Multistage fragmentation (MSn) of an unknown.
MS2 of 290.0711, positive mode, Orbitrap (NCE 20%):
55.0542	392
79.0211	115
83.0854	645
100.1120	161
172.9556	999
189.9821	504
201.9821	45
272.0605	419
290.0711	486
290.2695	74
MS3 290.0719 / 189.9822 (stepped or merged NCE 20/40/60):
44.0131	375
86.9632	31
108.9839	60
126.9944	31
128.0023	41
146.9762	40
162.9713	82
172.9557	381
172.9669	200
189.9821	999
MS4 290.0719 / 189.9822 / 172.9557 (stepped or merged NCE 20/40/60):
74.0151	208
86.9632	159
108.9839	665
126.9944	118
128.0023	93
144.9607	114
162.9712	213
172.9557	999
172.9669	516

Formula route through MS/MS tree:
C13H18Cl2NO2+, minus C6H12O gives C7H6Cl2NO+, minus H3N gives C7H3Cl2O+
{"adduct": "[M+H]+", "formula": "C13H17Cl2NO2", "smiles": "CC(C)CC(CO)NC(=O)c1cc(Cl)cc(Cl)c1"}
